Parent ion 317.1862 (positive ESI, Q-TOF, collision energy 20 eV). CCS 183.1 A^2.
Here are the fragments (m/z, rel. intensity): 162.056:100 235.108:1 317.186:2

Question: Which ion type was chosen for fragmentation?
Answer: [M+H]+
Question: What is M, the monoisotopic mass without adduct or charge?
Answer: 316.1787
Question: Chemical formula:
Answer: C18H24N2O3
Question: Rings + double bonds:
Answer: 8
Question: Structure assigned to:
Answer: 3-methyl-6-[({6-oxaspiro[4.5]decan-9-yl}amino)methyl]-2,3-dihydro-1,3-benzoxazol-2-one
Question: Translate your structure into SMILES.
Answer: Cn1c(=O)oc2cc(CNC3CCOC4(CCCC4)C3)ccc21
